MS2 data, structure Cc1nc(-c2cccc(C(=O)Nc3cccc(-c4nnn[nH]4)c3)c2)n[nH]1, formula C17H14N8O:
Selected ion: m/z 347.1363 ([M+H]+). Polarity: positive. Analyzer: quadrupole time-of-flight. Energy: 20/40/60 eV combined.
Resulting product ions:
90.0342, 18; 103.0545, 5; 104.0506, 4; 117.0452, 18; 131.0614, 6; 132.0475, 10; 158.0719, 100; 160.0866, 10; 186.0669, 91; 291.1243, 18; 319.1308, 70; 347.1365, 5
CCS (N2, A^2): 178.7
